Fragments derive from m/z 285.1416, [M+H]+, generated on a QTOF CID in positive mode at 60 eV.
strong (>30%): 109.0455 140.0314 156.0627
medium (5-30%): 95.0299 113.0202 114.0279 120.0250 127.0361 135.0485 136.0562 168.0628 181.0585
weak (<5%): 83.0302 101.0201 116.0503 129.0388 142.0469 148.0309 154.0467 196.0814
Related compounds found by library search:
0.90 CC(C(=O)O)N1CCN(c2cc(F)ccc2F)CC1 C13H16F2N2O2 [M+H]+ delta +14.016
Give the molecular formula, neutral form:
C14H18F2N2O2
Structure, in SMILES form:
CCC(C(=O)O)N1CCN(c2cc(F)ccc2F)CC1
